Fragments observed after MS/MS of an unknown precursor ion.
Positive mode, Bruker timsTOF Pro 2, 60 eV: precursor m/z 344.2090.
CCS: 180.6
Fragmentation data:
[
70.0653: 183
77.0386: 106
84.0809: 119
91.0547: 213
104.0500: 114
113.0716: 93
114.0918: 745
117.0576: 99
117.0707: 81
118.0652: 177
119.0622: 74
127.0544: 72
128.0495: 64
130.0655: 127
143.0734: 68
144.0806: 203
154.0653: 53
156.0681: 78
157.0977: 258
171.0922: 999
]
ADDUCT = [M+H]+
FORMULA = C18H25N5O2
SMILES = O=C(NCCc1ccn(-c2ccccc2)n1)NCCN1CCOCC1
